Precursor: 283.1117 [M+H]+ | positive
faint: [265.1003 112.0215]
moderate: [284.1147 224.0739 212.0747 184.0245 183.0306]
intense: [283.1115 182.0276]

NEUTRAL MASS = 282.1038
CANDIDATE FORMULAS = C11H12F2N6O (+1.3 ppm), C13H18N2O3S (+2.2 ppm), C12H20ClFO4 (+3.6 ppm), C9H17F2N4O2P (-4.6 ppm); 30 CHNOPSFCl formulas within 10 ppm
FORMULA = C13H18N2O3S
SMILES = CC(=O)NCc1ccc(C(=O)NC2CCCOC2)s1
NAME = 5-(acetamidomethyl)-N-(oxan-3-yl)thiophene-2-carboxamide
INSTRUMENT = Bruker timsTOF Pro 2
COLLISION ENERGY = 20 eV
CCS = 167.1
